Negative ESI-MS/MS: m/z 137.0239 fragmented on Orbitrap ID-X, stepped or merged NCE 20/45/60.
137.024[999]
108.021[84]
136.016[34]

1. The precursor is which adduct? [M-H]-
2. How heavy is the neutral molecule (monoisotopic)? 138.0317
3. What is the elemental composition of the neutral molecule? C7H6O3
4. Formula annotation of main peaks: 108.021 C6H4O2-
5. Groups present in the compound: aldehyde, phenol, benzene ring
6. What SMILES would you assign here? O=Cc1ccc(O)c(O)c1
7. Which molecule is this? 3,4-Dihydroxybenzaldehyde
